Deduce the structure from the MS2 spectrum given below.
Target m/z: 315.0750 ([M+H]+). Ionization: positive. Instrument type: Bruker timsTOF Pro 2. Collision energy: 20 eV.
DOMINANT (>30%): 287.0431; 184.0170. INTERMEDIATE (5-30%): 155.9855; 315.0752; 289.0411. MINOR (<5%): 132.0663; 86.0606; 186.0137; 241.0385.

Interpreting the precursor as [M+H]+ gives M = 315.0750 - 1.0073, i.e. 314.0677 Da.
Elemental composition C13H15ClN2O5 (+2.5 ppm, RDBE 7), picked from 72 formulas within 10 ppm.
Sub-formulas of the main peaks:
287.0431 C11H12ClN2O5+, loss of ethylene (C2H4)
184.0170 C8H7ClNO2+, loss of C5H9NO3
155.9855 C6H3ClNO2+, loss of C7H13NO3
132.0663 C5H10NO3+, loss of C8H6ClNO2
Possible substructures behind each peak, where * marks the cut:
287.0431 *Oc1ncc(C(=O)N2CCOCC2C(=O)O)cc1Cl
184.0170 *C(=O)c1cnc(OCC)c(Cl)c1
155.9855 *Oc1ncc(C(*)=O)cc1Cl
132.0663 *N1CCOCC1C(=O)O
Note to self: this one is CCOc1ncc(C(=O)N2CCOCC2C(=O)O)cc1Cl, C13H15ClN2O5.
